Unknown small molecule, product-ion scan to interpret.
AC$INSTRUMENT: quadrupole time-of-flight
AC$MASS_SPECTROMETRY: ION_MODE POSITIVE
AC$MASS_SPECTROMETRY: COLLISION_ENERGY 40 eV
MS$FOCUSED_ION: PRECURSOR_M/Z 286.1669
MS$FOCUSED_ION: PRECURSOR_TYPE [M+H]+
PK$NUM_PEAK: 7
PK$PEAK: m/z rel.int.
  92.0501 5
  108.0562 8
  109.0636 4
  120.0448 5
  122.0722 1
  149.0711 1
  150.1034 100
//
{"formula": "C15H19N5O", "name": "5-methyl-N-(2-{5H,6H,7H,8H-[1,2,4]triazolo[4,3-a]pyridin-3-yl}ethyl)pyridine-3-carboxamide", "smiles": "Cc1cncc(C(=O)NCCc2nnc3n2CCCC3)c1"}
